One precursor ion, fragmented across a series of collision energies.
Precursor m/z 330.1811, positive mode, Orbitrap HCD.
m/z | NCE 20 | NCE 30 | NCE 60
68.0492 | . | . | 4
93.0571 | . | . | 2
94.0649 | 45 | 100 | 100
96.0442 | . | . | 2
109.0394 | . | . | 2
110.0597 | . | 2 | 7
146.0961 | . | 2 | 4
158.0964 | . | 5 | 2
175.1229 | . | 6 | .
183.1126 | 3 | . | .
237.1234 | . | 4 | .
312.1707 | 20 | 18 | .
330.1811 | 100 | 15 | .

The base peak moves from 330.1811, C18H24N3O3+, at the lowest energy to 94.0649, C6H8N+, at the highest.
{"adduct": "[M+H]+", "fragments": "312.1707 C18H22N3O2+; 94.0649 C6H8N+", "formula": "C18H23N3O3", "smiles": "Cc1noc(C)c1CC(=O)N1CCC(O)(Cc2ccncc2)CC1"}
